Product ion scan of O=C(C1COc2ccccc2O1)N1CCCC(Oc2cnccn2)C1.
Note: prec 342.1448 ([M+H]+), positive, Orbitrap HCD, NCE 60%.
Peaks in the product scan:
84.0809 [1.00]
135.0445 [0.55]
138.0918 [0.34]
107.0494 [0.11]
56.0495 [0.09]
97.0398 [0.04]
67.0543 [0.03]
110.0967 [0.02]
55.0179 [0.02]
55.0543 [0.02]
79.0543 [0.02]
43.0180 [0.02]
